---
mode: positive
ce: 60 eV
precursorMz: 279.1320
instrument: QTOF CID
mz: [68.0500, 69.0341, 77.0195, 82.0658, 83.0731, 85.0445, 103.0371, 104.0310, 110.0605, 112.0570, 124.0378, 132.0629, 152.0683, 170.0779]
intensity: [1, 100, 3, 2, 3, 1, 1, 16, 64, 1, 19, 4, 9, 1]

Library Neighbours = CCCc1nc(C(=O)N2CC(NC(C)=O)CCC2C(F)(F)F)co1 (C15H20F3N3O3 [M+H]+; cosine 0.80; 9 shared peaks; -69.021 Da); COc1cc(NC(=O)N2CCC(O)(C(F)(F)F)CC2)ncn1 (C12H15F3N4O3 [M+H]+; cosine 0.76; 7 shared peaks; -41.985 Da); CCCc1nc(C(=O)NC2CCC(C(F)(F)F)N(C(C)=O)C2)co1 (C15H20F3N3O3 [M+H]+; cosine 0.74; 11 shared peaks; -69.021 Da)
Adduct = [M+H]+
Candidate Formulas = C12H17F3N2O2 (+1.8 ppm), C15H19FN2S (-2.1 ppm), C8H19N6O3P (-3.2 ppm), C15H16F2N2O (+5.9 ppm); 17 CHNOPSFCl formulas within 10 ppm
Formula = C12H17F3N2O2
Smiles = Cc1nc(CN2CCCC(O)(C(F)(F)F)C2)c(C)o1
